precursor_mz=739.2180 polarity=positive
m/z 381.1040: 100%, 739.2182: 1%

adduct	[2M+Na]+
formula	C16H17F3N2O4
instrument	Bruker timsTOF Pro 2
collision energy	20 eV
ccs	256.6
